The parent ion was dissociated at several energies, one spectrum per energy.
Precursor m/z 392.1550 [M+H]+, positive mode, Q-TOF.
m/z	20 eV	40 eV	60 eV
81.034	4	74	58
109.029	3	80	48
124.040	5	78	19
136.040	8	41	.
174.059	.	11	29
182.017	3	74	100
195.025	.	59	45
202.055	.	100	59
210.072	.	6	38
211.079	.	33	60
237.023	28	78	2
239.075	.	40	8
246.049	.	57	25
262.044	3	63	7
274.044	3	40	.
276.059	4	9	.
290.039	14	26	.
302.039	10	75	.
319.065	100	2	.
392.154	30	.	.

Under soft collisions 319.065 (C16H13ClFN2O2+) leads; under hard collisions 182.017 (C9H6ClFN+) leads.
1. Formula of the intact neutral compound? C20H23ClFN3O2
2. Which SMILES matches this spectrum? CCN(CC)Cc1ccc(C(=O)NCCc2c[nH]c3cc(F)c(Cl)cc23)o1
